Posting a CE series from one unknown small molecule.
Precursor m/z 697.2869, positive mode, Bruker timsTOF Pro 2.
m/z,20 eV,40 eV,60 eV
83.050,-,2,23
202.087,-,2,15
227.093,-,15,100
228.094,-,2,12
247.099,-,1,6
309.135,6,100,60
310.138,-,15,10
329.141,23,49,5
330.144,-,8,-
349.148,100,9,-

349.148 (C17H19F2N4O2+) rules the low-energy spectrum, and 227.093 (C12H11N4O+) rules the high-energy one.
1. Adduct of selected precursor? [2M+H]+
2. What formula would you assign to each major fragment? 349.148 C17H19F2N4O2+, 329.141 C17H18FN4O2+, 309.135 C17H17N4O2+, 227.093 C12H11N4O+, 202.087 C12H12NO2+, 83.050 C5H7O+
3. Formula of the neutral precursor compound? C17H18F2N4O2
4. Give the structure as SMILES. C1(C)CC1C(=O)Nc1cccc(C(=O)Nc2c(C(F)F)n[nH]c2C)c1
